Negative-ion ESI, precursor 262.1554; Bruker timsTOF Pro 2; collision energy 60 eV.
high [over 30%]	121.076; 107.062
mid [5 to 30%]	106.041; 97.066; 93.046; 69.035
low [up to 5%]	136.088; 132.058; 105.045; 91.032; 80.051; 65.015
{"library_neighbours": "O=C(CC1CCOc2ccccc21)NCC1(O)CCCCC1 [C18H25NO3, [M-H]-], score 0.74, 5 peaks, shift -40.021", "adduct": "[M-H]-", "candidate_formulas": "C14H21N3O2 (-2.7 ppm), C7H18FN9O (+3.2 ppm), C7H21N9S (-5.3 ppm), C12H26NO3P (-8.9 ppm); 9 CHNOPSFCl formulas within 10 ppm", "formula": "C14H21N3O2", "smiles": "Cc1cc(CNC(=O)C(C)(O)C2CCC2)nc(C)n1"}
